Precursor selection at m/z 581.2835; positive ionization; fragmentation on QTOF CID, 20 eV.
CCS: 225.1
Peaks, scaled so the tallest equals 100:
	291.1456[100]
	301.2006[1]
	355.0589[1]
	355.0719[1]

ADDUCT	[2M+H]+
FORMULA	C14H18N4O3
FRAGMENTS	291.1456 C14H19N4O3+
